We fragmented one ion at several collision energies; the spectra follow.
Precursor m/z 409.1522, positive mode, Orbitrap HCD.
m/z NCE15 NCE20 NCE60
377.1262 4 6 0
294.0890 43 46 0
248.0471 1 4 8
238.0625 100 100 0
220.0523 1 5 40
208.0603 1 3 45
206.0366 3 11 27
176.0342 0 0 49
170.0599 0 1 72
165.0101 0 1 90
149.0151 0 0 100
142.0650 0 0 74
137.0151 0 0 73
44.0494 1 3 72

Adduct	[M+H]+
Formula	C20H25ClN2O5
Smiles	CCOC(=O)C1=C(COCCN)NC(C)=C(C(=O)OC)C1c1ccccc1Cl
Name	Levamlodipine
